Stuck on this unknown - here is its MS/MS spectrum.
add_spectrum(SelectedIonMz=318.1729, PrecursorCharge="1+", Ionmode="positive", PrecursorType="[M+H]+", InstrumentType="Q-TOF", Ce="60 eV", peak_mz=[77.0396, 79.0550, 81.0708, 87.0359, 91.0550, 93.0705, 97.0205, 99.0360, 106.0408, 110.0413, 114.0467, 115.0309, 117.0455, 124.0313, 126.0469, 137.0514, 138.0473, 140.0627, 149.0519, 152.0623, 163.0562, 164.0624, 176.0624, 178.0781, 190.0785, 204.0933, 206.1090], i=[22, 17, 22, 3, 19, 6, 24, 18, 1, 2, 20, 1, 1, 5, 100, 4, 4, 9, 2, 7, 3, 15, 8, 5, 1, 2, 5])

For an [M+H]+ ion, the uncharged species has mass 318.1729 - 1.0073 = 317.1656 Da.
The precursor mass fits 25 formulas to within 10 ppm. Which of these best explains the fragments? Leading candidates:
C16H20FN5O +1.4 ppm, 100%
C13H21F2N5O2 -2.2 ppm, 92%
C14H25FN3O2P -3.8 ppm, 94%
C15H25ClFN3O -4.4 ppm, 84%
C13H24FN5OS -9.3 ppm, 88%
Top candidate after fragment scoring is C16H20FN5O at +1.4 ppm with RDBE 9.
Which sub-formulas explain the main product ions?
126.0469 C5H5FN3+, loss of C11H16N2O
114.0467 C4H5FN3+, loss of C12H16N2O
99.0360 C4H4FN2+, loss of C12H17N3O
97.0205 C4H2FN2+, loss of C12H19N3O
81.0708 C6H9+, loss of C10H12FN5O
Likely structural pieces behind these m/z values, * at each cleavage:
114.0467 *N(*)c1ncc(F)cn1
99.0360 *c1ncc(F)cn1
97.0205 *c1ncc(F)cn1
Annotation: CC(C)c1noc(C23CCCC2CN(c2ncc(F)cn2)C3)n1, C16H20FN5O
